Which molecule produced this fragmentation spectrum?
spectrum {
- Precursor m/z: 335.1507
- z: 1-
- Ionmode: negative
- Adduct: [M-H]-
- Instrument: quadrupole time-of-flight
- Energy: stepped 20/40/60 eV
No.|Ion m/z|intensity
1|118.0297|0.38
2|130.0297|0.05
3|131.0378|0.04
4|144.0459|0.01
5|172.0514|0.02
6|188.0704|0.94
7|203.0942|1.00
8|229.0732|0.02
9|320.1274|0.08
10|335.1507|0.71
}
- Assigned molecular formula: C19H20N4O2
- Suggested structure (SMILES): COc1ccc(-c2nc(CNC(=O)Cc3ccccc3C)n[nH]2)cc1
